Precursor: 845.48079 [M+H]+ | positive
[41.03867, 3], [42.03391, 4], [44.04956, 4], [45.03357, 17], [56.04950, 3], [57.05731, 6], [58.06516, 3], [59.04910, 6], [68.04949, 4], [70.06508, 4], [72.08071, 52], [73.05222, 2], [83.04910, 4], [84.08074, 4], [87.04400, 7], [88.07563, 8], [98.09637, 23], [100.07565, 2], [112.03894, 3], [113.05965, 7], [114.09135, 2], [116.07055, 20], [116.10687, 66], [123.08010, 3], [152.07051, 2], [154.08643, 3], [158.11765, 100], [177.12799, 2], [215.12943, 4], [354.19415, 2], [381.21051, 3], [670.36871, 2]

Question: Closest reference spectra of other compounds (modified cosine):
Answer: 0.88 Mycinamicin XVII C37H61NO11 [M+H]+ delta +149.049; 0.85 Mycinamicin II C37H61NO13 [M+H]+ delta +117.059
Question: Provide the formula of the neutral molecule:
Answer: C43H65FN6O10
Question: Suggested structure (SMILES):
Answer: CCC1OC(=O)C(C)(F)C(=O)C(C)C(OC2OC(C)CC(N(C)C)C2O)C(C)(OC)CC(C)C(=O)C(C)C2N(CCCCn3cc(-c4cccc(N)c4)nn3)C(=O)OC12C
Question: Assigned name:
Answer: Solithromycin
Question: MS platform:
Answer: Orbitrap ID-X, MSn scans merged into one pseudo-MS2
Question: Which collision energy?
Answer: merged NCE 20/30/40/60
